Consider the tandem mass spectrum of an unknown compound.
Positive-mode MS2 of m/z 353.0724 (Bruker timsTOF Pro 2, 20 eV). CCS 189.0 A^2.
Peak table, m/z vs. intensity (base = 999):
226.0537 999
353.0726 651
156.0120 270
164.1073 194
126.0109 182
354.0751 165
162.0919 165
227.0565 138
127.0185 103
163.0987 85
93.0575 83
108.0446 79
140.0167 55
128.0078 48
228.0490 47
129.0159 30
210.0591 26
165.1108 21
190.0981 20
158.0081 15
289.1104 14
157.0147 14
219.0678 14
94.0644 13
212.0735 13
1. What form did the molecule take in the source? [M+H]+
2. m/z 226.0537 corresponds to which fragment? C10H12NO3S+
3. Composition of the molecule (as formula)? C16H17ClN2O3S
4. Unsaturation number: 9
5. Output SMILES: c1(NS(=O)(=O)c2ccc(NC(=O)CCC)cc2)ccc(Cl)cc1
